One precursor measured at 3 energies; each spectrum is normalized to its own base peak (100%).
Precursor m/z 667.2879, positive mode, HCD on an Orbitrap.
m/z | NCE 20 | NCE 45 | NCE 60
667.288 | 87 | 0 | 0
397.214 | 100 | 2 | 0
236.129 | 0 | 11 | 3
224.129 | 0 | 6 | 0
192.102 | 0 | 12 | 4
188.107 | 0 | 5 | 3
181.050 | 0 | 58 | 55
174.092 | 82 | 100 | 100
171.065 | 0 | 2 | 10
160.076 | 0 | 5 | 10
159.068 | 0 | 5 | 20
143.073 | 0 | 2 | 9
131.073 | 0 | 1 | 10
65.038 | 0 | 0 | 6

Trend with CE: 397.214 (C23H29N2O4+) dominant early, 174.092 (C11H12NO+) dominant late.
1. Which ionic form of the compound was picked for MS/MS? [M+H]+
2. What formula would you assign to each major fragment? 397.214 C23H29N2O4+, 236.129 C13H18NO3+, 192.102 C11H14NO2+, 181.050 C9H9O4+, 174.092 C11H12NO+, 171.065 C8H11O4+, 159.068 C10H9NO+
3. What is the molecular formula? C35H42N2O11
4. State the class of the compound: Yohimbine alkaloids
5. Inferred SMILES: CCOC(=O)Oc1c(OC)cc(C(=O)OC2CC3CN4CCc5c([nH]c6cc(OC)ccc56)C4CC3C(C(=O)OC)C2OC)cc1OC
6. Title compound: syrosingopine
